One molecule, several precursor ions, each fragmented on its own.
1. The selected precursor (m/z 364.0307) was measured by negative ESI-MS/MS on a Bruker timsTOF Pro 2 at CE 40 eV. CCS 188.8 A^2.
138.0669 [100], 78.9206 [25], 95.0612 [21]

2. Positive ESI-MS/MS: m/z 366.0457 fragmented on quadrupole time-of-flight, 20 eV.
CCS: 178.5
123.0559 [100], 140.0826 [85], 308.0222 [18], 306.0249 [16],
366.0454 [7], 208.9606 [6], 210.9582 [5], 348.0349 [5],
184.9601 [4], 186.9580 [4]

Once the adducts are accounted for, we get 365.0380 from 364.0307 as [M-H]-; 365.0384 from 366.0457 as [M+H]+.
From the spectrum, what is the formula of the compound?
C15H16BrN3O3
Annotated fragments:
from the [M-H]- precursor, 138.0669 C6H8N3O-; 95.0612 C5H7N2-; 78.9206 Br-
Structure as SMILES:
Cc1cc(C(=O)NC(CC(=O)O)c2cccc(Br)c2)nn1C
